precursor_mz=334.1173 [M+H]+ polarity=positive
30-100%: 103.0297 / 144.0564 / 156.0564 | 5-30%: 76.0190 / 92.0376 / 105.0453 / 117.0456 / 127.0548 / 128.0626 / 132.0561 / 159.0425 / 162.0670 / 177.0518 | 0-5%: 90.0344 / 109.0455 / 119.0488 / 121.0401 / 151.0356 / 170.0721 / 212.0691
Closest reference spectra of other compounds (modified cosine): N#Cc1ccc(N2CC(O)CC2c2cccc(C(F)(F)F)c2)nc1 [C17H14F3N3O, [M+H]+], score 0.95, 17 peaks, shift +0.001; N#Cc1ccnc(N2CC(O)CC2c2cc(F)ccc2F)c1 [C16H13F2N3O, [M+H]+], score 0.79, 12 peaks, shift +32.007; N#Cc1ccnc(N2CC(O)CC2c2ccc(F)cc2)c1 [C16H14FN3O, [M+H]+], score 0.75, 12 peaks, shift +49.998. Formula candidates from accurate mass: C10H21ClFN3O6 (-0.8 ppm), C17H14F3N3O (+3.4 ppm), C10H22F2N3O3PS (+3.8 ppm), C11H16FN5O6 (+4.7 ppm), C20H13F2N3 (+6.8 ppm); 67 CHNOPSFCl formulas within 10 ppm. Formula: C17H14F3N3O. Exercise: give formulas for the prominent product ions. 162.0670 C8H8N3O+; 159.0425 C8H6F3+; 151.0356 C9H5F2+; 132.0561 C7H6N3+; 127.0548 C10H7+. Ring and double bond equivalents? 11. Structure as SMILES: N#Cc1ccnc(N2CC(O)CC2c2cccc(C(F)(F)F)c2)c1. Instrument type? Bruker timsTOF Pro 2. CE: 60 eV. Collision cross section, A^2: 175.7.
